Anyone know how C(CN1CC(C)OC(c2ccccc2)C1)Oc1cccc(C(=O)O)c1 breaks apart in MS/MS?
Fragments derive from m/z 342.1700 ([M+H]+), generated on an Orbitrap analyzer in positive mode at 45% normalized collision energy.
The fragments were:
30-100% | 72.080 [C4H10N+]
5-30% | 44.049 [C2H6N+] 59.049 [C3H7O+] 91.054 [C7H7+] 105.070 [C8H9+] 117.070 [C9H9+] 118.065 [C8H8N+] 121.065 [C8H9O+] 128.062 [C10H8+] 129.070 [C10H9+] 132.081 [C9H10N+] 132.093 [C10H12+] 144.081 [C10H10N+] 146.096 [C10H12N+] 160.112 [C11H14N+] 172.112 [C12H14N+]
0-5% | 56.049 [C3H6N+] 143.085 [C11H11+] 147.044 [C9H7O2+] 284.129 [C17H18NO3+]
